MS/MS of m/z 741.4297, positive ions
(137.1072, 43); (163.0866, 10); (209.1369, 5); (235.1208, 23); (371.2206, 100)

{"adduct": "[2M+H]+", "neutral_mass": "370.2117", "formula": "C19H26N6O2", "rdbe": "10", "smiles": "Cc1cc(CNC(=O)NC2CCCN(c3nccn(C)c3=O)C2)cc(C)n1", "name": "3-[(2,6-dimethylpyridin-4-yl)methyl]-1-[1-(4-methyl-3-oxo-3,4-dihydropyrazin-2-yl)piperidin-3-yl]urea", "instrument": "Bruker timsTOF Pro 2", "collision_energy": "40 eV", "ccs": "280.7"}
